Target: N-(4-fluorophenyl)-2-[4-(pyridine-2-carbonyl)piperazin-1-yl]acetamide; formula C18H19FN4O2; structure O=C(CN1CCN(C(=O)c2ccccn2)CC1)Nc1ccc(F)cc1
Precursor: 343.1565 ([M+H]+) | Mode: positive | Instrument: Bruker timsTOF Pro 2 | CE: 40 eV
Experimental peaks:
Major [> 30 %]: [78.0341 [C5H4N+],98.0845 [C5H10N2+],106.0294,149.0717]
Moderate [5–30 %]: [97.0767 [C5H9N2+],105.0454,145.0766 [C9H9N2+],161.0716,175.0872,186.1030 [C11H12N3+],199.0676,204.1132 [C11H14N3O+]]
